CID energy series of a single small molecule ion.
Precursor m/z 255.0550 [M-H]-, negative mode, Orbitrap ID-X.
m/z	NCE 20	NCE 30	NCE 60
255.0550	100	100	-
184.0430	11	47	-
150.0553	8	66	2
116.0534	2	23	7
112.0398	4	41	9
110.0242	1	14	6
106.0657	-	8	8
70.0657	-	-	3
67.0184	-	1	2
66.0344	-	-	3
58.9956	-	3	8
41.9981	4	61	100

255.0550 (C9H11N4O3S-) rules the low-energy spectrum, and 41.9981 (CNO-) rules the high-energy one.
{"formula": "C9H12N4O3S", "smiles": "O=C(c1n[nH]c(=O)[nH]c1=O)N1CCCSCC1"}
